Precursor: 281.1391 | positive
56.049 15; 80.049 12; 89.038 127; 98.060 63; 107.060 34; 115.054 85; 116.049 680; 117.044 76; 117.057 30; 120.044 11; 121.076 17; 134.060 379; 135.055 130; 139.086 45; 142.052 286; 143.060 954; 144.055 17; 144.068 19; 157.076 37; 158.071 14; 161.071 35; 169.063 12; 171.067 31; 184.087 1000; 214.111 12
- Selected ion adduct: [M+H]+
- Composition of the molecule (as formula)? C16H16N4O
- How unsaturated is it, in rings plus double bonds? 11
- List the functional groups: benzene ring; pyrazole; pyrimidine
- Tentative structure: CCc1cc(Oc2ccc(-n3cccn3)cc2)nc(C)n1
- Instrument: Orbitrap ID-X
- CE: 60% (normalized)
